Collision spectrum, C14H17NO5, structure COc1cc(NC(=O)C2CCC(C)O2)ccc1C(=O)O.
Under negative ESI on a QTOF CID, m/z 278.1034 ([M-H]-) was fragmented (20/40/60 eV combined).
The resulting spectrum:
107.036 = 100; 122.061 = 88; 234.113 = 56; 134.025 = 53; 278.106 = 50; 192.066 = 38; 174.055 = 15; 204.102 = 14; 92.050 = 13; 173.050 = 7; 128.072 = 5
CCS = 187.6
